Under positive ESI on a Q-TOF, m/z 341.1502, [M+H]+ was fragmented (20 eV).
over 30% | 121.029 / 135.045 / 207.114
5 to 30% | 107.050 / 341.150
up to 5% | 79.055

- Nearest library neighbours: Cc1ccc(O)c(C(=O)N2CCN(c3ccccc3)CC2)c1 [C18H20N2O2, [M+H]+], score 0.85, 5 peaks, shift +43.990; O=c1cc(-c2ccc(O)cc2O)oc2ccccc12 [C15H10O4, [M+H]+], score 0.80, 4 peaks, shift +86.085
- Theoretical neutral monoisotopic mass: 340.1423
- Based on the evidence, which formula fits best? C19H20N2O4
- What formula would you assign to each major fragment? 207.114 C11H15N2O2+, 135.045 C8H7O2+, 121.029 C7H5O2+, 107.050 C7H7O+, 79.055 C6H7+
- Structure, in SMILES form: Oc1cccc(C(=O)N2CCN(C(=O)C3CC3c3ccco3)CC2)c1
